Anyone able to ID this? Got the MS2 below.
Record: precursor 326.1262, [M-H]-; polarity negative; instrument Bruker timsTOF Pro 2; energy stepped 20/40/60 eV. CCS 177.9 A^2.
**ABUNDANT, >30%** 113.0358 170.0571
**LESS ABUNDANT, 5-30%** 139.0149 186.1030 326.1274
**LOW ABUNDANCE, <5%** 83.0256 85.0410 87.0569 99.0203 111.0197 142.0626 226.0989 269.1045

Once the [M-H]- adduct is accounted for, M = 326.1262 + 1.0073 = 327.1335 Da.
Of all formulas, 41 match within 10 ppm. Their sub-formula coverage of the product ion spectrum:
C8H19ClFN9O2 +0.2 ppm, 100%
C16H17N5O3 +1.0 ppm, 100%
C9H23ClN7O2P -1.4 ppm, 100%
C11H18ClN9O +3.6 ppm, 100%
C10H18N9O2P +4.2 ppm, 100%
Tie-break: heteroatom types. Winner C16H17N5O3 (+1.0 ppm, RDBE 11); runner-up C11H18ClN9O needs more element kinds.
Major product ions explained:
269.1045 C14H13N4O2-, loss of C2H3NO
186.1030 C11H12N3-, loss of C5H4N2O3
170.0571 C6H8N3O3-, loss of C10H8N2
139.0149 C5H3N2O3-, loss of C11H13N3
113.0358 C4H5N2O2-, loss of C12H11N3O
87.0569 C3H7N2O-, loss of C13H9N3O2
This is 2-(2,5-dioxoimidazolidin-1-yl)-N-methyl-N-[(5-phenyl-1H-pyrazol-3-yl)methyl]acetamide (C16H17N5O3): CN(Cc1cc(-c2ccccc2)[nH]n1)C(=O)CN1C(=O)CNC1=O
